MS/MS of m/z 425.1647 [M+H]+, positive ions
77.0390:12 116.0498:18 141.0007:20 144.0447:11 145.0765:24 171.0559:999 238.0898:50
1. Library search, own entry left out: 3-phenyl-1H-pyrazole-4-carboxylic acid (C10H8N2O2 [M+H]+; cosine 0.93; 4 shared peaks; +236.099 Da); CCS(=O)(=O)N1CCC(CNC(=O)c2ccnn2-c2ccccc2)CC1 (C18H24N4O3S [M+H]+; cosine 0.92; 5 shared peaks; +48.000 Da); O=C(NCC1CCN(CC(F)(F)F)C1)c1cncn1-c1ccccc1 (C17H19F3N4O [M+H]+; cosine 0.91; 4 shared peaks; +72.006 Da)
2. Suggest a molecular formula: C22H24N4O3S
3. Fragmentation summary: 238.0898 C12H16NO2S+, 171.0559 C10H7N2O+
4. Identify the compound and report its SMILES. C1CN(S(=O)(=O)c2ccccc2)CCC1CNC(=O)c1ccnn1-c1ccccc1
5. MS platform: Bruker timsTOF Pro 2
6. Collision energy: 40 eV
7. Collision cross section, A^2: 196.3
